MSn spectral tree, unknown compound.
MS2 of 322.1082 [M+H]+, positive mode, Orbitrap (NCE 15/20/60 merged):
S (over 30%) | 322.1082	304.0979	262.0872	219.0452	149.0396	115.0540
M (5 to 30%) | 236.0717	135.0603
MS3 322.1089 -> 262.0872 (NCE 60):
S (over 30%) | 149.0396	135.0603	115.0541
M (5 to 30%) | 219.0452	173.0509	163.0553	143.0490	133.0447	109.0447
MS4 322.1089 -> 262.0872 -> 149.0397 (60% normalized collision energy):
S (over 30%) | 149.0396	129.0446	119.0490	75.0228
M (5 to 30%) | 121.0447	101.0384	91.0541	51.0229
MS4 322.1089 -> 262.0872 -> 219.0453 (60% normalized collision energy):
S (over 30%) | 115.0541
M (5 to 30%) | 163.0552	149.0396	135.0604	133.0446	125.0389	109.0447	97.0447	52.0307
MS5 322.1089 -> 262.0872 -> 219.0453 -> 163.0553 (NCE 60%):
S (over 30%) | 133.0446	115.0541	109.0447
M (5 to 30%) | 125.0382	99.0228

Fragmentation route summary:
C16H17FNO5+ -(C2H4O2)-> C14H13FNO3+ -(C2H5N)-> C12H8FO3+ -(C2O2)-> C10H8FO+
Which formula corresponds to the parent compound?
C16H16FNO5
Write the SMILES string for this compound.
CC(CC(=O)O)NC(=O)c1ccc(COc2ccc(F)cc2)o1
Any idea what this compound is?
3-({5-[(4-fluorophenoxy)methyl]furan-2-yl}formamido)butanoic acid
